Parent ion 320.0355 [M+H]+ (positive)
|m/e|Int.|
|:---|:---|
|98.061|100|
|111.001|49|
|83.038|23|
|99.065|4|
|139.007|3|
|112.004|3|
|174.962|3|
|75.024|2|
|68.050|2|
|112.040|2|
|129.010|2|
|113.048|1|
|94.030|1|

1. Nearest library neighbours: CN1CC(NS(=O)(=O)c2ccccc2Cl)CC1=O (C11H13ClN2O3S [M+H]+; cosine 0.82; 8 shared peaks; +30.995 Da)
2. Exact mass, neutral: 319.0281
3. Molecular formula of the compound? C12H14ClNO5S
4. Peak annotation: 111.001 C6H4Cl+; 98.061 C5H8NO+; 83.038 C4H5NO+
5. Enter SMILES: COC1(C(=O)O)CCN(S(=O)(=O)c2cccc(Cl)c2)C1
6. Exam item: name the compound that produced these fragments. 1-(3-chlorobenzenesulfonyl)-3-methoxypyrrolidine-3-carboxylic acid
7. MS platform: Bruker timsTOF Pro 2
8. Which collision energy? 40 eV
9. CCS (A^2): 164.7
